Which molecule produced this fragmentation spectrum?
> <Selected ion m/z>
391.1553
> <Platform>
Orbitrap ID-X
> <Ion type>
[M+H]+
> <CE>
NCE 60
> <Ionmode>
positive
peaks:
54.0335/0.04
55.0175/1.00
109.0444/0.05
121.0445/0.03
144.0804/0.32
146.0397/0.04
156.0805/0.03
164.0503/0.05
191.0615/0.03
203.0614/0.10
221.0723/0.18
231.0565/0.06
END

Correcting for [M+H]+, the parent compound comes out at 391.1553 - 1.0073 = 390.1480 Da.
There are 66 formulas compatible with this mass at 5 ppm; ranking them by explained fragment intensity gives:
C22H19FN4O2 -3.0 ppm, 100%
C12H17F3N10O2 -2.0 ppm, 97%
C15H24FN4O5P +3.0 ppm, 97%
No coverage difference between C22H19FN4O2 and C12H17F3N10O2 was observed; formula = C22H19FN4O2 (-3.0 ppm, RDBE 15).
Annotated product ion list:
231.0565 C12H8FN2O2+, loss of C10H12N2
203.0614 C11H8FN2O+, loss of C11H12N2O
144.0804 C10H10N+, loss of C12H10FN3O2
109.0444 C7H6F+, loss of C15H14N4O2; fluorobenzyl
55.0175 C3H3O+, loss of C19H17FN4O
Correct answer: O=C(Cn1cnc(-c2ccc(F)cc2)cc1=O)NCCc1c[nH]c2ccccc12 with formula C22H19FN4O2
